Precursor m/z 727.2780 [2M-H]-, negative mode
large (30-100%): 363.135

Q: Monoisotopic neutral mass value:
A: 364.1423
Q: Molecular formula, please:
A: C21H20N2O4
Q: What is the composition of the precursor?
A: C42H39N4O8-
Q: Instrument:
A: Bruker timsTOF Pro 2
Q: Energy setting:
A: 40 eV
Q: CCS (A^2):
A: 266.2
